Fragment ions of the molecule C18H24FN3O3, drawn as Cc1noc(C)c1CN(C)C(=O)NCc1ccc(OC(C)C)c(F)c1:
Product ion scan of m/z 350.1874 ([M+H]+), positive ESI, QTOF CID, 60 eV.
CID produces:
M/Z                Relative intensity
=====================================
125.040            100.0
110.061            4.1
105.034            13.0
82.066             2.9
77.039             13.7
